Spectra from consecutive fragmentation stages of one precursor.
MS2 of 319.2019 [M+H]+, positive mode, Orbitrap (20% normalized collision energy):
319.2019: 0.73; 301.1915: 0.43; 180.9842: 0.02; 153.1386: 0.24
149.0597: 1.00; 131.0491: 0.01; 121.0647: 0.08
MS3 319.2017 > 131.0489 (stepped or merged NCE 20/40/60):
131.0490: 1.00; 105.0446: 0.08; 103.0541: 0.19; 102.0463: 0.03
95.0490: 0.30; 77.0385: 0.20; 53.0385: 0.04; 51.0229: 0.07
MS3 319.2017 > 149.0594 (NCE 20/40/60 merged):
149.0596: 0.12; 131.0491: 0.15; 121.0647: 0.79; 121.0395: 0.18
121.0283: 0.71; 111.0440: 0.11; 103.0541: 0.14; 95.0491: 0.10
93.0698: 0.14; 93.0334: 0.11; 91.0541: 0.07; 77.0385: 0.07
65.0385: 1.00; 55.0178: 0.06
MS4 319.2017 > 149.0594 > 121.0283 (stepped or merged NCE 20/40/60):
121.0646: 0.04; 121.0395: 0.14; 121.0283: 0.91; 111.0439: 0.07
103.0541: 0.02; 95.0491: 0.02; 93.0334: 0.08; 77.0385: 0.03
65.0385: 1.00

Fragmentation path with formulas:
C18H27N2O3+ -(C9H20N2O2)-> C9H7O+
C18H27N2O3+ -(C9H18N2O)-> C9H9O2+ -(C2H4)-> C7H5O2+
Q: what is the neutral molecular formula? C18H26N2O3. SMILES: CCOc1ccccc1C(=O)N1CCN(CC(O)C2CC2)CC1.
